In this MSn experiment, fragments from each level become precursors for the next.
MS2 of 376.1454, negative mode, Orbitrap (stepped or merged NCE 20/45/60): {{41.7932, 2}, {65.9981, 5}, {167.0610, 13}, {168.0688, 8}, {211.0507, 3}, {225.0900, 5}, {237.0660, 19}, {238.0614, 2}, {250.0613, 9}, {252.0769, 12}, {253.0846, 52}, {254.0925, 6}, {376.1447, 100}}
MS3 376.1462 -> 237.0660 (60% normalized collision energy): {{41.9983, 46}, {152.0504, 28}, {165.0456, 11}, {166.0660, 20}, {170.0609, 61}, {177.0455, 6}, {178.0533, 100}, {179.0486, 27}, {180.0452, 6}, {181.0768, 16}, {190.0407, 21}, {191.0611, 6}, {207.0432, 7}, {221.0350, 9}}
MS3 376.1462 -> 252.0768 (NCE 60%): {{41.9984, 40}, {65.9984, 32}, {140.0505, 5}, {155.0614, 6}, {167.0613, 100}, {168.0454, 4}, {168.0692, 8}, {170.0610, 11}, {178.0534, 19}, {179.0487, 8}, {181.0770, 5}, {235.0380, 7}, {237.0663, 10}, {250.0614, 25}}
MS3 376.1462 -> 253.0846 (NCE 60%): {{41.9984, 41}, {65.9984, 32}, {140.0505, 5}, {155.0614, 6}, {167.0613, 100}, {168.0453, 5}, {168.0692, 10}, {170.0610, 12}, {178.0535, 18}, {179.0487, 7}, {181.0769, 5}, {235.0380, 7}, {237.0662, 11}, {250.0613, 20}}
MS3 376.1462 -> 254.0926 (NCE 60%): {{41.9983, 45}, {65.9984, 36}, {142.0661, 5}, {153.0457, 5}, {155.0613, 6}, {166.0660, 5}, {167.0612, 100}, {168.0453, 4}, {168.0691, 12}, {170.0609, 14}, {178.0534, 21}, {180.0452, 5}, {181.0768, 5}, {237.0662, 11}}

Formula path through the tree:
C22H19FN3O2- -(C8H10FN)-> C14H9N2O2-
C22H19FN3O2- -(C8H9F)-> C14H10N3O2-
C22H19FN3O2- -(C8H8F)-> C14H11N3O2-
C22H19FN3O2- -(C8H7F)-> C14H12N3O2-
- Ionized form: [M-H]-
- Formula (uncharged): C22H20FN3O2
- Identity: IM-12
- 2D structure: Cc1[nH]c2ccccc2c1C1=C(NCCc2ccc(F)cc2)C(=O)N(C)C1=O
